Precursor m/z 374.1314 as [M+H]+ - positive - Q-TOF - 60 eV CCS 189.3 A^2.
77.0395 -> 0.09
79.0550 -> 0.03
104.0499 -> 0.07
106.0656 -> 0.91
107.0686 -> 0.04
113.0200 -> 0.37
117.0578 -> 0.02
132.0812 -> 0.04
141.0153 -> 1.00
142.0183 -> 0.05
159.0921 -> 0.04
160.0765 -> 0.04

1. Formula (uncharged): C19H17F2N3O3
2. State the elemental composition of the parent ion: C19H18F2N3O3+
3. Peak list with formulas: 141.0153 C7H3F2O+, 113.0200 C6H3F2+, 106.0656 C7H8N+
4. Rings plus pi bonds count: 12
5. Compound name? 2-[(3,4-difluorophenyl)formamido]-N-(2-oxo-1-phenylpyrrolidin-3-yl)acetamide
6. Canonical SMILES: O=C(CNC(=O)c1ccc(F)c(F)c1)NC1CCN(c2ccccc2)C1=O
